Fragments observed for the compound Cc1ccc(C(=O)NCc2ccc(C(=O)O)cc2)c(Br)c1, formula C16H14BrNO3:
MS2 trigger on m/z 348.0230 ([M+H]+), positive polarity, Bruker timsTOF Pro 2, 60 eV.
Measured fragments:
- +++ (over 30%): 107.0497
- ++ (5 to 30%): 77.0394, 135.0445
- + (up to 5%): 79.0548, 89.0388, 196.9590
CCS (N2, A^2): 175.8
